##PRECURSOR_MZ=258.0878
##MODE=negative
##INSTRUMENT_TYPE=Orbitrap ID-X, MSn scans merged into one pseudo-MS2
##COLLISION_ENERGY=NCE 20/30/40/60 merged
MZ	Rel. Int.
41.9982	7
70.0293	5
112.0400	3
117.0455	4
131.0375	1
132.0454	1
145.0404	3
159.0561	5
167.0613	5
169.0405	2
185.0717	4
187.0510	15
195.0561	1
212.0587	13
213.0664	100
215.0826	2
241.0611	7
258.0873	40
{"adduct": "[M-H]-", "neutral_mass": "259.0957", "precursor_ion": "C13H12N3O3-", "fragments": "241.0611 C13H9N2O3-; 213.0664 C12H9N2O2-; 212.0587 C12H8N2O2-; 187.0510 C10H7N2O2-; 41.9982 CNO-", "neutral_losses": "H3N (ammonia) to 241.0611; CH3NO (formamide (or NH3 + CO)) to 213.0664", "diagnostic_ions": "41.9982 = cyanate", "formula": "C13H13N3O3", "rdbe": "9", "class": "Isoindolines", "groups": "lactam, imide, aniline nitrogen, benzene ring", "smiles": "Nc1cccc2c1CN(C1CCC(=O)NC1=O)C2=O", "name": "Lenalidomide"}
